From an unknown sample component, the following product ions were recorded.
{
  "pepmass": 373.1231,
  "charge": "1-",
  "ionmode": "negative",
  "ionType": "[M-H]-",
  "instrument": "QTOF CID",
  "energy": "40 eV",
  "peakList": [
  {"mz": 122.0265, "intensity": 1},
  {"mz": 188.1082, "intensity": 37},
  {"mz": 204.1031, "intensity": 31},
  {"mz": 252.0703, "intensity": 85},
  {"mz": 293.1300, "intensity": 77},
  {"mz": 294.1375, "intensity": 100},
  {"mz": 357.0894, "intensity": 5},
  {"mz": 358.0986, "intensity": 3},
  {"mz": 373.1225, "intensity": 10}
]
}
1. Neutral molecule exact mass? 374.1300
2. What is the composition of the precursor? C19H21N2O4S-
3. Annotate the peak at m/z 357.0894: C18H17N2O4S-
4. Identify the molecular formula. C19H22N2O4S
5. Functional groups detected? amide; methoxy; aniline nitrogen; sulfonamide; benzene ring; piperidine
6. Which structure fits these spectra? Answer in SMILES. COc1ccccc1NS(=O)(=O)c1ccc(C(=O)N2CCCCC2)cc1
